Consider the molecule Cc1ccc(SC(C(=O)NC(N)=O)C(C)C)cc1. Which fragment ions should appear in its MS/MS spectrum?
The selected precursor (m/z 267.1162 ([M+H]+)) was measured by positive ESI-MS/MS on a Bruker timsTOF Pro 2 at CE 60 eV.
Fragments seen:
MZ = [77.039,79.055,87.027,91.054,108.003,123.027,131.085,162.050];
rel = [74.0,55.9,7.6,24.7,24.7,100.0,9.1,8.0];
